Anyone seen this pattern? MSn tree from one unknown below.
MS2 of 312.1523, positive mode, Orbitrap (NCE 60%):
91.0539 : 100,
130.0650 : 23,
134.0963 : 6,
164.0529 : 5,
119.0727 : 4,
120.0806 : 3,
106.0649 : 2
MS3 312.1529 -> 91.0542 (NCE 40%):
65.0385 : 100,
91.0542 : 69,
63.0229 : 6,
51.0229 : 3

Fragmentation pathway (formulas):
C18H22N3S+ -(C11H15N3S)-> C7H7+
Question: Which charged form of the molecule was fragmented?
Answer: [M+H]+
Question: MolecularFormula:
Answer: C18H21N3S
Question: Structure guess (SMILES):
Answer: CCc1ccccc1N1CN(Cc2ccccc2)CNC1=S
